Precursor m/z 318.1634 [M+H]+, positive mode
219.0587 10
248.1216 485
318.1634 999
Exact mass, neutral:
317.1562
What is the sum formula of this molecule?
C17H23N3OS
Fragment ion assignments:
248.1216 C13H18N3S+
What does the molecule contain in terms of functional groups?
amide; benzene ring; piperazine; thiazole
In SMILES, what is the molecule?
CCCC(=O)N1CCN(c2nc3cc(C)cc(C)c3s2)CC1
Which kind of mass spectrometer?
Orbitrap ID-X
CE:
NCE 20
